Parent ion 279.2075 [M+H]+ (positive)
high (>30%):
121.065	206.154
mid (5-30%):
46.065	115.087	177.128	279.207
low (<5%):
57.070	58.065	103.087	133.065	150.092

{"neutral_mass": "278.1994", "formula": "C16H26N2O2", "fragments": "206.154 C13H20NO+; 177.128 C12H17O+; 150.092 C9H12NO+; 133.065 C9H9O+; 121.065 C8H9O+; 115.087 C5H11N2O+; 58.065 C3H8N+; 46.065 C2H8N+", "smiles": "CCCCOc1cccc(CCNCC(=O)N(C)C)c1", "name": "Evenamide", "instrument": "Orbitrap ID-X", "collision_energy": "NCE 30"}
